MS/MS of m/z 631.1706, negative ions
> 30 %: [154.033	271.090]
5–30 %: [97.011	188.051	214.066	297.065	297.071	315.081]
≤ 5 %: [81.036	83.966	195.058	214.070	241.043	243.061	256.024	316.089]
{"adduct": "[2M-H]-", "neutral_mass": "316.0882", "formula": "C16H16N2O3S", "fragments": "315.081 C16H15N2O3S-", "smiles": "Cc1ccccc1-c1nc(C(=O)N(CC(=O)O)C2CC2)cs1", "name": "2-{N-cyclopropyl-1-[2-(2-methylphenyl)-1,3-thiazol-4-yl]formamido}acetic acid", "instrument": "Bruker timsTOF Pro 2", "collision_energy": "60 eV", "ccs": "238.8"}
